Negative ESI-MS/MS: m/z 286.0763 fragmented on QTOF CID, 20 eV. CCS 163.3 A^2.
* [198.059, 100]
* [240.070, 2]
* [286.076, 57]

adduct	[M-H]-
neutral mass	287.0827
formula	C12H17NO5S
smiles	Cc1cc(C)c(S(=O)(=O)NCC(O)C(=O)O)c(C)c1
name	(2R)-2-hydroxy-3-(2,4,6-trimethylbenzenesulfonamido)propanoic acid
